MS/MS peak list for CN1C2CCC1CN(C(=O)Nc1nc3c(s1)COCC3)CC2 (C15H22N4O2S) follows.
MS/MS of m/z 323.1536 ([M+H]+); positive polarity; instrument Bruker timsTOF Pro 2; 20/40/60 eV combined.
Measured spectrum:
- abundant (>30%): 141.1393 [C8H17N2+],153.0124 [C6H5N2OS+],183.0230
- less abundant (5-30%): 113.1079 [C6H13N2+],167.1185 [C9H15N2O+],323.1541 [C15H23N4O2S+]
- low abundance (<5%): 96.0812 [C6H10N+],98.0967 [C6H12N+],155.0089,185.0200
